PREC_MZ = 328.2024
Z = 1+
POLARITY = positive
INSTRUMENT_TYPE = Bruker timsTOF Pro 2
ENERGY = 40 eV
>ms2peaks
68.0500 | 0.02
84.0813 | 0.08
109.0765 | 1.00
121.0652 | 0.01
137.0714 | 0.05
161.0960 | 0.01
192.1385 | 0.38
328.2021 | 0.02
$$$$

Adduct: [M+H]+
Candidate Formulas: C19H25N3O2 (+1.4 ppm), C18H30ClNO2 (-4.2 ppm), C14H31FNO4P (-7.2 ppm), C15H21N9 (+9.6 ppm); 27 CHNOPSFCl formulas within 10 ppm
Formula: C19H25N3O2
Diagnostic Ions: 84.0813 = tetrahydropyridinium (piperidine type)
Smiles: COc1cccc(C2CCN(C(=O)Cc3c(C)n[nH]c3C)CC2)c1
